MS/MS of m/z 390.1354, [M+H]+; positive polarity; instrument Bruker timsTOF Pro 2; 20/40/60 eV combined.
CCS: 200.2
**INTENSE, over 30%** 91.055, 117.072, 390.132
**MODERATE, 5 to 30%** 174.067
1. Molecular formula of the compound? C18H22F3NO3S
2. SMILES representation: O=C(CC1CCC(C(F)(F)F)CC1)NC1CS(=O)(=O)Cc2ccccc21
